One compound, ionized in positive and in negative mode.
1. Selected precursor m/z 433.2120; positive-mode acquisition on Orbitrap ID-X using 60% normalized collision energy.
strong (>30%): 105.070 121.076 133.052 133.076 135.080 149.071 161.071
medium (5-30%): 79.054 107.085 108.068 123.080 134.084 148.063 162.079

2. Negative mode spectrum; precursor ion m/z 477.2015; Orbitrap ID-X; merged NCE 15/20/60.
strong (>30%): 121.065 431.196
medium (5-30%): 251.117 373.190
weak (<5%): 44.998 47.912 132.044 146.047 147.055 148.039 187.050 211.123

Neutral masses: 432.2047 from 433.2120 as [M+H]+; 432.2033 from 477.2015 as [M+HCOO]-.
Best-fit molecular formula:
C26H28N2O4
Assign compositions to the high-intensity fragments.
from the [M+HCOO]- precursor, 431.196 C26H27N2O4-; 373.190 C24H25N2O2-; 251.117 C16H15N2O-; 147.055 C8H7N2O-; 121.065 C8H9O-
Compound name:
2-(2,6-dimethylphenoxy)-N-(3-{[(2,6-dimethylphenoxy)acetyl]amino}phenyl)acetamide
Annotation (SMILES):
Cc1cccc(C)c1OCC(=O)Nc1cccc(NC(=O)COc2c(C)cccc2C)c1
